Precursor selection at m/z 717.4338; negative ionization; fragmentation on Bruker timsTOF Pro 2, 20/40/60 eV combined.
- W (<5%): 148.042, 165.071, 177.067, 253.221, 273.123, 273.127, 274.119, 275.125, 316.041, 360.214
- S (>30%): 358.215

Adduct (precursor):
[2M-H]-
What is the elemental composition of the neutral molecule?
C20H29N3O3
Note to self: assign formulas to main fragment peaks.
358.215 C20H28N3O3-, 273.123 C15H17N2O3-
Equivalents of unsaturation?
8
What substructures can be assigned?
amide; pyridine; piperidine
Name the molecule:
N-cyclopentyl-2-{1-[3-(6-oxo-1,6-dihydropyridin-3-yl)propanoyl]piperidin-4-yl}acetamide
Structure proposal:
C(C(=O)NC1CCCC1)C1CCN(C(=O)CCc2ccc(=O)[nH]c2)CC1
